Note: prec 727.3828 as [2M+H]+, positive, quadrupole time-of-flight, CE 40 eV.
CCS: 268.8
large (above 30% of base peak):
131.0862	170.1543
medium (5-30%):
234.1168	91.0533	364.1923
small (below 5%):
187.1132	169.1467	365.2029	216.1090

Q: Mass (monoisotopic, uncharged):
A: 363.1868
Q: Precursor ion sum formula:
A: C40H59N2O6S2+
Q: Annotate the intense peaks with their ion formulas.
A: 234.1168 C10H20NO3S+; 170.1543 C10H20NO+; 131.0862 C10H11+; 91.0533 C7H7+
Q: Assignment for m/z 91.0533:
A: C7H7+
Q: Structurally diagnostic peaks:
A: 91.0533 = benzyl/tropylium
Q: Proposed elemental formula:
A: C20H29NO3S
Q: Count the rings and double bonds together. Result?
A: 7
Q: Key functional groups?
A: amide; sulfone; benzene ring
Q: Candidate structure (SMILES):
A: c1(CS(=O)(=O)C(C)C(=O)NC2CCCCC2C)ccccc1C1CC1
